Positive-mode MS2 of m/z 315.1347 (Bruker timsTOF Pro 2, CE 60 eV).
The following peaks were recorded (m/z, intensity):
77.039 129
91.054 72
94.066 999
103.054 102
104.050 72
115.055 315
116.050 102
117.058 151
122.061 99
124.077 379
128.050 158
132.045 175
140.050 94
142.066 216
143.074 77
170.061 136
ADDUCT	[M+H]+
FORMULA	C17H18N2O4
SMILES	Cc1nc(C2CC2)oc1C(=O)Nc1cccc(CCC(=O)O)c1
